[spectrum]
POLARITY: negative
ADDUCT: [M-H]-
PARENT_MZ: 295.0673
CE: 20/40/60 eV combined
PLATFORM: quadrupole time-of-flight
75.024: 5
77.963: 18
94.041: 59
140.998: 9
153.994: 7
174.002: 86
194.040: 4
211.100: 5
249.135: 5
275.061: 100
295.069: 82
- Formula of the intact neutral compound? C12H13FN4O2S
- What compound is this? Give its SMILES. O=S(=O)(NCCNc1ncccn1)c1ccccc1F
